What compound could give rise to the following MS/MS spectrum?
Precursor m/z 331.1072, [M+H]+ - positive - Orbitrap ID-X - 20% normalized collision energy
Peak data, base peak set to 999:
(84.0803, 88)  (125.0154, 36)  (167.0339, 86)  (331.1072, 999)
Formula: C15H15ClN6O
Groups: aniline nitrogen, benzene ring, piperidine, aryl chloride
Smiles: n1onc2nc(Nc3cccc(Cl)c3)c(N3CCCCC3)nc12
